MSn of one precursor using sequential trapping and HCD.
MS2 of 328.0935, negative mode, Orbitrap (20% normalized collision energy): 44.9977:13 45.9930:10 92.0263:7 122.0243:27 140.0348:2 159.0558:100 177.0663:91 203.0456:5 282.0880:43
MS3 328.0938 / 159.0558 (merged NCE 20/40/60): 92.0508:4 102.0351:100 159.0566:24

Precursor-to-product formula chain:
C16H14N3O5-, minus C7H7NO4 gives C9H7N2O-
adduct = [M+HCOO]-
formula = C15H13N3O3
smiles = CN1C(=O)c2ccccc2NC1c1ccc([N+](=O)[O-])cc1
